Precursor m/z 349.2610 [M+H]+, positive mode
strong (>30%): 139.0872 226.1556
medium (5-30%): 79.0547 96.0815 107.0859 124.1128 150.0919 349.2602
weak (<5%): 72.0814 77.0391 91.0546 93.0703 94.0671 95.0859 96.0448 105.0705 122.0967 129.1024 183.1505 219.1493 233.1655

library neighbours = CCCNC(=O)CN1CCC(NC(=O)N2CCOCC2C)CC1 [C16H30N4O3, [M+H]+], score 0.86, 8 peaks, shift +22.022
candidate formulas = C12H32N10S (+1.5 ppm), C19H32N4O2 (+3.4 ppm), C14H30F2N8 (-7.0 ppm); 12 CHNOPSFCl formulas within 10 ppm
formula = C19H32N4O2
fragments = 226.1556 C11H20N3O2+; 150.0919 C9H12NO+; 139.0872 C7H11N2O+; 124.1128 C8H14N+; 79.0547 C6H7+
rdbe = 6
smiles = CCCNC(=O)CN1CCC(NC(=O)N2CC3CC=CCC3C2)CC1
instrument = Bruker timsTOF Pro 2
collision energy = stepped 20/40/60 eV
ccs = 195.4
